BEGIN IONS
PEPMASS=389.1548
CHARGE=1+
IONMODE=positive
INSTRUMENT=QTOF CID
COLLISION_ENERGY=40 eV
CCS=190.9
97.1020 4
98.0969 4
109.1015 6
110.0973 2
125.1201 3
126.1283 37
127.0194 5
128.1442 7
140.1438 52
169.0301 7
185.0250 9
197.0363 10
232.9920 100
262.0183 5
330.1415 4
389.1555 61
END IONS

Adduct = [M+H]+
Precursor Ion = C17H26FN2O5S+
Formula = C17H25FN2O5S
Smiles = C(=O)(O)COc1ccc(S(=O)(=O)NCC2N(C)CCCC2(C)C)cc1F
